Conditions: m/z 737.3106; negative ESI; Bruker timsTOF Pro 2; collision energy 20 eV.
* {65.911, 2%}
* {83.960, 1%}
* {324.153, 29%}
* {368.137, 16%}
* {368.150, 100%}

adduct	[2M-H]-
formula	C21H23NO5
precursor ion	C42H45N2O10-
fragments	368.150 C21H22NO5-
